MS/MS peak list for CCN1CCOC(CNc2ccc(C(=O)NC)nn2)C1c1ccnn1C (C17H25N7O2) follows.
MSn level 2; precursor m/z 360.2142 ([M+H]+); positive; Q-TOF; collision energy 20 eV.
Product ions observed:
ABUNDANT [over 30%]: 271.131 [C13H15N6O+], 360.215 [C17H26N7O2+] | LESS ABUNDANT [5 to 30%]: 125.071 [C6H9N2O+], 165.078 [C7H9N4O+], 196.145 [C10H18N3O+], 208.145 [C11H18N3O+] | LOW ABUNDANCE [up to 5%]: 100.076 [C5H10NO+], 126.092 [C7H12NO+], 315.157 [C15H19N6O2+]
